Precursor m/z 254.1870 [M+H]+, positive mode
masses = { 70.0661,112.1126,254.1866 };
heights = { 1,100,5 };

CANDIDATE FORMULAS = C10H24FN3O3 (-1.8 ppm), C13H23N3O2 (+2.8 ppm), C8H24ClN7 (+6.1 ppm)
FORMULA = C13H23N3O2
FRAGMENTS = 112.1126 C7H14N+
SMILES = CC1CCNC(C)C1NCCN1C(=O)CCC1=O
INSTRUMENT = Bruker timsTOF Pro 2
COLLISION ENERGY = 20 eV
CCS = 159.3
